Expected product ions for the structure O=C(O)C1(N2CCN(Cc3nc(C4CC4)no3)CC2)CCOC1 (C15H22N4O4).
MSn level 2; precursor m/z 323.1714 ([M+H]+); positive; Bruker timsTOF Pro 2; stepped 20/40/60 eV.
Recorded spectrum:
medium (5-30%): 83.061 [C4H7N2+] 97.076 [C5H9N2+] 323.172 [C15H23N4O4+]
large (>30%): 98.084 [C5H10N2+] 213.124 [C10H17N2O3+]
Collision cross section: 175.4
